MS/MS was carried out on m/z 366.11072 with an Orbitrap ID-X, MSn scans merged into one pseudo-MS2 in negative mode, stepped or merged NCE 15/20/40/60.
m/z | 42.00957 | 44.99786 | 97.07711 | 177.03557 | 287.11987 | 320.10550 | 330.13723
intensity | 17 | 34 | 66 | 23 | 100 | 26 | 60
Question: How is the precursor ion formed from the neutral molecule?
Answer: [M+HCOO]-
Question: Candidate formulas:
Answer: C11H15N9OS (+1.5 ppm), C12H17F2N3O5 (-3.5 ppm), C18H15N3O3 (+3.7 ppm), C11H23F3NO2PS (-4.4 ppm); 26 CHNOPSFCl formulas within 5 ppm
Question: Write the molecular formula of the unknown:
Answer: C18H15N3O3
Question: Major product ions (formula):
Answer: 320.10550 C18H14N3O3-; 97.07711 C5H9N2-
Question: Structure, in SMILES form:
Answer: O=C(NCCn1cc(-c2ccco2)cn1)c1cc2ccccc2o1
